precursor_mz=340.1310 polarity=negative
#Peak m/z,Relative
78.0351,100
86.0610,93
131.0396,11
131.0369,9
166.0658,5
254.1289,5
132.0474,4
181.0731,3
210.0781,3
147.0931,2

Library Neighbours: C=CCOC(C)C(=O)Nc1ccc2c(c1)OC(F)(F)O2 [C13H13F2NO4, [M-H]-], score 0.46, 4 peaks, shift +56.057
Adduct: [M-H]-
Formula: C18H19N3O4
Fragments: 132.0474 C8H6NO-; 131.0396 C8H5NO-; 86.0610 C4H8NO-; 78.0351 C5H4N-
Smiles: c1cccc(CN(CC)C(C)=O)c1NC(=O)c1ccc(C(=O)O)nc1
Instrument: Bruker timsTOF Pro 2
Collision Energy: 60 eV
Ccs: 183.8
